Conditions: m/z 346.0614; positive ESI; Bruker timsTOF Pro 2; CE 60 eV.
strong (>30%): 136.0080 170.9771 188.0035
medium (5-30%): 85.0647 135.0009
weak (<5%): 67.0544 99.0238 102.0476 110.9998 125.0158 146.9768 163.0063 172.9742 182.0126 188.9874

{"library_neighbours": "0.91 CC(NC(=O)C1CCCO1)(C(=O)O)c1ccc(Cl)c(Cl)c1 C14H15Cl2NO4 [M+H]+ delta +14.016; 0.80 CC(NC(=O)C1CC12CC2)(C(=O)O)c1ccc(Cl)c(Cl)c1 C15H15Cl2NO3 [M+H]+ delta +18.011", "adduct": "[M+H]+", "neutral_mass": "345.0535", "formula": "C15H17Cl2NO4", "smiles": "CC(NC(=O)C1CCCOC1)(C(=O)O)c1ccc(Cl)c(Cl)c1"}
